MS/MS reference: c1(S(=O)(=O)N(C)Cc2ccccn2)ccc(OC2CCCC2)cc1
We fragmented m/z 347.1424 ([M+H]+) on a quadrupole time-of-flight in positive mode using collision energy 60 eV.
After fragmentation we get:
(65.039 2%) [C5H5+] / (78.034 2%) [C5H4N+] / (80.049 6%) [C5H6N+] / (81.034 8%) / (92.050 53%) [C6H6N+] / (93.034 100%) [C6H5O+] / (93.057 45%) [C6H7N+] / (94.065 15%) [C6H8N+] / (109.029 37%) / (121.040 10%) / (121.077 17%) [C7H9N2+] / (122.060 3%) / (141.001 10%) [C6H5O2S+] / (156.996 6%) [C6H5O3S+] / (183.068 2%).
CCS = 188.7
